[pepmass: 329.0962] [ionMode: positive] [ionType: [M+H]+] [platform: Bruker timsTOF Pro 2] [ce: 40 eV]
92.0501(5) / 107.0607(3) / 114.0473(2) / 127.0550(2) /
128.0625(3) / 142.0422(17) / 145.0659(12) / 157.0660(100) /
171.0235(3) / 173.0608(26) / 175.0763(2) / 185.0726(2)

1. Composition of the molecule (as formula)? C17H16N2O3S
2. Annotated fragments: 157.0660 C11H9O+; 145.0659 C10H9O+; 142.0422 C10H6O+; 128.0625 C10H8+; 92.0501 C6H6N+
3. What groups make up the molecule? methoxy, sulfonamide, benzene ring, pyridine
4. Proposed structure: COc1ccc2cc(S(=O)(=O)NCc3ccccn3)ccc2c1
